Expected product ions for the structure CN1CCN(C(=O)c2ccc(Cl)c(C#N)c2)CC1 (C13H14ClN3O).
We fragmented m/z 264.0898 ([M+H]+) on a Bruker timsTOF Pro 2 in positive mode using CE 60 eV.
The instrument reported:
mz,intensity,formula
99.010,8,C7HN+
100.018,100,C7H2N+
108.984,4,C6H2Cl+
135.995,61,C7H3ClN+
163.999,25,
